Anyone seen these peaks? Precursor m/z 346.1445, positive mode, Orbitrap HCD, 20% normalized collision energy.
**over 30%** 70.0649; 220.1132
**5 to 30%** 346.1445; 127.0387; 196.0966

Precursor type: [M+H]+. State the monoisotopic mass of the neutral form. 345.1376. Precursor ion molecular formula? C19H21FNO4+. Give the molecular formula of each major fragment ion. 220.1132 C13H15FNO+; 196.0966 C10H14NO3+; 127.0387 C6H7O3+; 70.0649 C4H8N+. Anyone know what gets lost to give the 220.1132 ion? C6H6O3. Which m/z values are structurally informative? 70.0649 = pyrrolinium (proline/pyrrolidine immonium). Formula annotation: C19H20FNO4. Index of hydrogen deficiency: 10. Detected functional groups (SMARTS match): amide, benzene ring, pyrrolidine, aryl fluoride. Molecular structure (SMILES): Cc1cc(OC2CCN(C(=O)CCc3ccccc3F)C2)cc(=O)o1.
